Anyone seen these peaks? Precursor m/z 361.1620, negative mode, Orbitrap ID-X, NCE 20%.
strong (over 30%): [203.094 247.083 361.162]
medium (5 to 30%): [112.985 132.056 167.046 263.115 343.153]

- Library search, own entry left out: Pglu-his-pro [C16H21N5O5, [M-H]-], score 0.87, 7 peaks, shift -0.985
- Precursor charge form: [M-H]-
- Chemical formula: C16H22N6O4
- What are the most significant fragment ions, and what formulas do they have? 263.115 C12H15N4O3-; 247.083 C11H11N4O3-; 203.094 C10H11N4O-
- Into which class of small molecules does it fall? Amino acids, peptides, and analogues
- How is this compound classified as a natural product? Amino acids and Peptides > Small peptides > Tripeptides
- Which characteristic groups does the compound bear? amide, lactam, pyrrolidine, imidazole
- Identify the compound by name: protirelin
- Proposed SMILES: NC(=O)C1CCCN1C(=O)C(Cc1cnc[nH]1)NC(=O)C1CCC(=O)N1
